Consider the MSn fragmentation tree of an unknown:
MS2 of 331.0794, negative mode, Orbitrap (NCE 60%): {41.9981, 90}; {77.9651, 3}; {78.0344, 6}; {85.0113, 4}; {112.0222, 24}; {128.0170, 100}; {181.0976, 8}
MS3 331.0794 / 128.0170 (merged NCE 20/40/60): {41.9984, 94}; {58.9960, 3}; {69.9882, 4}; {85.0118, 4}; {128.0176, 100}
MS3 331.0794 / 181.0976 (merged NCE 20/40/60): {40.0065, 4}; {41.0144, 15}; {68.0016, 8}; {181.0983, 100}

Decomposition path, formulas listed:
C13H19N2O4S2-, minus C8H13NO3S gives C5H6NOS-
ADDUCT: [M-H]-
FORMULA: C13H20N2O4S2
SMILES: Cc1nc(S(=O)(=O)NC(=O)CCC2CCOCC2)sc1C
